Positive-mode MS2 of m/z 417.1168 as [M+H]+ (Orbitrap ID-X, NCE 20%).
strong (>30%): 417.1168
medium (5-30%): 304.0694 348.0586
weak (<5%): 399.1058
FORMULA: C20H15F3N4O3
GROUPS: carboxylic acid; primary amine; benzene ring; pyridine; piperidine; pyrrolidine; aryl fluoride
NAME: Trovafloxacin
SMILES: NC1C2CN(c3nc4c(cc3F)c(=O)c(C(=O)O)cn4-c3ccc(F)cc3F)CC12
